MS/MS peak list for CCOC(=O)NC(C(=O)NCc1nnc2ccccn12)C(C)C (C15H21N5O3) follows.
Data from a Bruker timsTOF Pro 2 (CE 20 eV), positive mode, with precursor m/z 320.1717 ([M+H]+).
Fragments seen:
strong (>30%): 149.0831 [C7H9N4+] 320.1721 [C15H22N5O3+]
medium (5-30%): 120.0565 [C6H6N3+] 132.0564 [C7H6N3+] 144.1027 [C7H14NO2+] 274.1303 [C13H16N5O2+]
weak (<5%): 116.0713 [C5H10NO2+]
